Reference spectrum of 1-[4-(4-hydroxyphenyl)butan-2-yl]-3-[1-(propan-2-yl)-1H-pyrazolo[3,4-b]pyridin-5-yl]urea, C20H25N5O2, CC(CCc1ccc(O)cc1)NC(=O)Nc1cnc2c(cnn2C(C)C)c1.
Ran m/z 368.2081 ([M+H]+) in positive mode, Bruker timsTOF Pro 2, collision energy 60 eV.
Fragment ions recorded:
161.0467:100[C7H5N4O+] 105.0451:29 133.0402:17 135.0673:9[C6H7N4+] 106.0422:7 134.0368:5 107.0492:5[C7H7O+] 78.0340:3[C5H4N+] 80.0497:3[C5H6N+]
